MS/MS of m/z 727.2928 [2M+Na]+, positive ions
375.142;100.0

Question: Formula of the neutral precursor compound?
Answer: C17H19F3N4O
Question: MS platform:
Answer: Bruker timsTOF Pro 2
Question: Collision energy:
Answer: stepped 20/40/60 eV
Question: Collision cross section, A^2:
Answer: 284.3
